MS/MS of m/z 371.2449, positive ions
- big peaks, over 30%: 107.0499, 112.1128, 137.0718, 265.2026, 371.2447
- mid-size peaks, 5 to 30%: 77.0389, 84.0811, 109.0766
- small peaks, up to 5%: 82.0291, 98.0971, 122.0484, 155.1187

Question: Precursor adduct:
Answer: [M+H]+
Question: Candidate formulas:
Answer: C15H36Cl2N6 (-0.6 ppm), C12H32FN8O2P (+1.7 ppm), C21H30N4O2 (+2.0 ppm); 36 CHNOPSFCl formulas within 10 ppm
Question: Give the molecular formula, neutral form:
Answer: C21H30N4O2
Question: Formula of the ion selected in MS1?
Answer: C21H31N4O2+
Question: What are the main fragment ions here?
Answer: 265.2026 C14H25N4O+; 137.0718 C7H9N2O+; 112.1128 C7H14N+; 109.0766 C6H9N2+; 107.0499 C7H7O+; 84.0811 C5H10N+; 77.0389 C6H5+
Question: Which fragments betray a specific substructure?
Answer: 107.0499 = hydroxybenzyl; 77.0389 = phenyl
Question: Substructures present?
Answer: amide, phenol, tertiary amine, benzene ring, pyrrolidine, pyrazole
Question: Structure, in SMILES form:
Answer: CCc1nn(C)cc1C(=O)N(Cc1ccc(O)cc1)CC1CCCN1CC
Question: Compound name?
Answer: 3-ethyl-N-[(1-ethylpyrrolidin-2-yl)methyl]-N-[(4-hydroxyphenyl)methyl]-1-methyl-1H-pyrazole-4-carboxamide
Question: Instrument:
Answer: Bruker timsTOF Pro 2
Question: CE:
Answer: 20/40/60 eV combined
Question: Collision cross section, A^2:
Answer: 192.4
